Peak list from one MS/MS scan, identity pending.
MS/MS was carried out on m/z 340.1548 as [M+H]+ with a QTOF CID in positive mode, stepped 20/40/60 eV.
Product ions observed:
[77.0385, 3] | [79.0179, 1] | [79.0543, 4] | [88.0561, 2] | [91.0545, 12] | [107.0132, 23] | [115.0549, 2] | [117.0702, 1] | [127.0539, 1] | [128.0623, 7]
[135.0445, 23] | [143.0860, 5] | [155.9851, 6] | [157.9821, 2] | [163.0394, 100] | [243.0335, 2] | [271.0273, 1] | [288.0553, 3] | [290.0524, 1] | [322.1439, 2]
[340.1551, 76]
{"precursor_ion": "C20H22NO4+", "formula": "C20H21NO4", "groups": "amide, alcohol, benzene ring, pyrrolidine", "smiles": "O=C(c1ccc2c(c1)OCCO2)N1CC(O)C(Cc2ccccc2)C1"}
